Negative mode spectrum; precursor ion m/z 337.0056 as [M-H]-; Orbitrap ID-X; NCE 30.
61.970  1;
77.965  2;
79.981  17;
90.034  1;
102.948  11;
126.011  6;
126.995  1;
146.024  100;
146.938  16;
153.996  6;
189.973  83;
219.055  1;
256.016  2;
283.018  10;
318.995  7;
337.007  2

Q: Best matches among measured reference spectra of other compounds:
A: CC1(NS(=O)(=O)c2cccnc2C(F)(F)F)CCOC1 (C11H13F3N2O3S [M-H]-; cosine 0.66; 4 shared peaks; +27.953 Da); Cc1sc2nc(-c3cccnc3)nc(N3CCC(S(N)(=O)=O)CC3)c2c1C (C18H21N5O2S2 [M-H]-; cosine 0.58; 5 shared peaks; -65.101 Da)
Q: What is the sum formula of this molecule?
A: C14H11ClN2O4S
Q: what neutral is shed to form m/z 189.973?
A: C8H5NO2
Q: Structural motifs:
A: lactam; alcohol; sulfonamide; benzene ring; aryl chloride
Q: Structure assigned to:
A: chlorthalidone
Q: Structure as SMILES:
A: c1cc(C2(O)NC(=O)c3ccccc32)cc(S(N)(=O)=O)c1Cl
